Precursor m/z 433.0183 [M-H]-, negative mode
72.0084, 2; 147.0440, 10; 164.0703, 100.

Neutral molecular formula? C20H16Cl2N2O3S
Unsaturation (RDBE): 13
Structural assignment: c1ccc(CC(NC(=O)Cc2csc(-c3c(Cl)cccc3Cl)n2)C(=O)O)cc1
Instrument: Orbitrap ID-X
Collision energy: NCE 30%
